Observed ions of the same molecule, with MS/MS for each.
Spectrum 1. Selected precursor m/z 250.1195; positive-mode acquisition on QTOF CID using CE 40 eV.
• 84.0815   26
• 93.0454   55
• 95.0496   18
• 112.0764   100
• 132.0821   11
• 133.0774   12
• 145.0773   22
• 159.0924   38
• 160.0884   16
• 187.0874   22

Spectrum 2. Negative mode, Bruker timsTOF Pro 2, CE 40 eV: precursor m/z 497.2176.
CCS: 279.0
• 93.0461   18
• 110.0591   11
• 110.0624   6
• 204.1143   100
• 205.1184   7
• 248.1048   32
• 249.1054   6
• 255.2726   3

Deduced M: 249.1122 from 250.1195 as [M+H]+, 249.1124 from 497.2176 as [2M-H]-.
Formula: C12H15N3O3
Fragments: from the [2M-H]- precursor, 248.1048 C12H14N3O3-; 204.1143 C11H14N3O-; 110.0624 C6H8NO-; 93.0461 C5H5N2-
Smiles: CC1NC(=O)CCC1Nc1cccc(C(=O)O)n1
Name: 6-[(2-methyl-6-oxopiperidin-3-yl)amino]pyridine-2-carboxylic acid
